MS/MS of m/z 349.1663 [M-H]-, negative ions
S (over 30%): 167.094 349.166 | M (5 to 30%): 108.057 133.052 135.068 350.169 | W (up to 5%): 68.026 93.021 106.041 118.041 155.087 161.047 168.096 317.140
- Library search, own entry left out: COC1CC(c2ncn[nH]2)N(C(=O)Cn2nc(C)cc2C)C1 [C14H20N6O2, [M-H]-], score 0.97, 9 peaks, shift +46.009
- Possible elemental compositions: C20H22N4O2 (-2.0 ppm), C15H25F3N4S (-4.6 ppm), C14H28Cl2N6 (-4.8 ppm), C14H26F4O5 (+5.5 ppm), C17H25F3O4 (+8.8 ppm); 46 CHNOPSFCl formulas within 10 ppm
- Anyone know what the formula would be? C20H22N4O2
- Elemental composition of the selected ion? C20H21N4O2-
- What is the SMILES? COC1CC(c2ncn[nH]2)N(C(=O)C(C)c2ccc3ccccc3c2)C1
- What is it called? 1-[(2S,4R)-4-methoxy-2-(1H-1,2,4-triazol-5-yl)pyrrolidin-1-yl]-2-(naphthalen-2-yl)propan-1-one
- MS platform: Bruker timsTOF Pro 2
- Energy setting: stepped 20/40/60 eV
- Collision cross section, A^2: 192.9
